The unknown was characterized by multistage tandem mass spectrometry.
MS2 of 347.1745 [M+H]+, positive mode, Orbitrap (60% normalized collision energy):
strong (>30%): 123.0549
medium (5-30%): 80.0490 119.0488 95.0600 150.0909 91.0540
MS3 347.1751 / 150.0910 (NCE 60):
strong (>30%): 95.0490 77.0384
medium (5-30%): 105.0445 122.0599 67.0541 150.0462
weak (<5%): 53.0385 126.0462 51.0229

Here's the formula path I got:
C22H23N2O2+, minus C13H11NO gives C9H12NO+
What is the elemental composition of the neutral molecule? C22H22N2O2. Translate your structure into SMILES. n1ccc(C(=O)NC(Cc2ccccc2)c2ccc(OCC)cc2)cc1.
